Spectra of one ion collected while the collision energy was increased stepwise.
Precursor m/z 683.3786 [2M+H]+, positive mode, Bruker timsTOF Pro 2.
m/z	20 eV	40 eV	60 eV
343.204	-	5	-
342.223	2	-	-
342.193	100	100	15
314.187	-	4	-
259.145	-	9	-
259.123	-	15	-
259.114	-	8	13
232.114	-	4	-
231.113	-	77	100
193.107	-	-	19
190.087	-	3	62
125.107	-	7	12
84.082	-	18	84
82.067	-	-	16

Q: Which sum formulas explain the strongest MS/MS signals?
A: 342.193 C18H24N5O2+; 84.082 C5H10N+; 82.067 C5H8N+
Q: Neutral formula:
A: C18H23N5O2
Q: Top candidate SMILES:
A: C1(n2nnc(C(=O)N3CCOc4cc(C)ccc43)c2C)CCNCC1
